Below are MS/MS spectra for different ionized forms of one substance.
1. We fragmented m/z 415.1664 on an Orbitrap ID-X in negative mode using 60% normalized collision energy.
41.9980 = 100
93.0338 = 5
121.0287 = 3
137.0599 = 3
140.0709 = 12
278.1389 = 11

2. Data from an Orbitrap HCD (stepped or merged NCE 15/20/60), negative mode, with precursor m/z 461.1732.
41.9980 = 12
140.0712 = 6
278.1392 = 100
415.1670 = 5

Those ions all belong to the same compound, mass 416.1737 from 415.1664 as [M-H]-; 416.1750 from 461.1732 as [M+HCOO]-.
Question: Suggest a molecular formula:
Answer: C22H25FN2O5
Question: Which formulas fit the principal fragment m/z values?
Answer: from the [M-H]- precursor, 278.1389 C15H20NO4-, 140.0709 C7H10NO2-, 121.0287 C7H5O2-, 93.0338 C6H5O-, 41.9980 CNO-
Question: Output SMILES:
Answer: COc1ccc(C(=O)NC2CCCC(OC(=O)Nc3ccc(F)cc3)C2)c(OC)c1
